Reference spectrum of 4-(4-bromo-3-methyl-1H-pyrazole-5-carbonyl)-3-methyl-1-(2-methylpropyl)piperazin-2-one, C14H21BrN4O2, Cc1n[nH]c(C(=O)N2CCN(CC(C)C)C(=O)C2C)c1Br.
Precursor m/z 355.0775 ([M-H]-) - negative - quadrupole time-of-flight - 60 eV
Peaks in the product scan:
<pre>
78.9191;100 Br-,
117.9295;14,
143.9452;22 C4H3BrN-,
158.9571;48 C4H4BrN2-
</pre>
